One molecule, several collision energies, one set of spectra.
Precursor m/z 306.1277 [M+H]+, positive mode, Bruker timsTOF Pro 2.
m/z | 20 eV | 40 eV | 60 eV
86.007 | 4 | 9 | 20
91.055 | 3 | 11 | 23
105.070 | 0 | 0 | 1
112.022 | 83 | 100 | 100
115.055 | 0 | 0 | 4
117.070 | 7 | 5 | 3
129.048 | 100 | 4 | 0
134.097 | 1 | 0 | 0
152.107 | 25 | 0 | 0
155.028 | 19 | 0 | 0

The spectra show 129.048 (C5H9N2S+) as the strongest signal at low energy, with 112.022 (C5H6NS+) taking its place at high energy.
fragments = 155.028 C6H7N2OS+, 152.107 C9H14NO+, 129.048 C5H9N2S+, 112.022 C5H6NS+, 91.055 C7H7+, 86.007 C3H4NS+
formula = C15H19N3O2S
smiles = CC(NC(=O)NC(CO)Cc1ccccc1)c1nccs1
